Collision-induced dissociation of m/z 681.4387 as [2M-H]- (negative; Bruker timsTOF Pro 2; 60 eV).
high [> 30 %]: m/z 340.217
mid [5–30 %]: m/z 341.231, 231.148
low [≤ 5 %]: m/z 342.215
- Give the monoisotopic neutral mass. 341.2216
- Elemental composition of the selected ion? C38H53N10O2-
- Which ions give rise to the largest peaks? 340.217 C19H26N5O-
- Which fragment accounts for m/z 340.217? C19H26N5O-
- Formula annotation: C19H27N5O
- rdbe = 9
- What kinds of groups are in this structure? amide; tertiary amine; benzene ring; piperazine
- Identify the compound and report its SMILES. CCc1nc(CN2CCN(C(=O)C(C)(C)c3ccccc3)CC2)n[nH]1
- Record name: 1-{4-[(5-ethyl-1H-1,2,4-triazol-3-yl)methyl]piperazin-1-yl}-2-methyl-2-phenylpropan-1-one
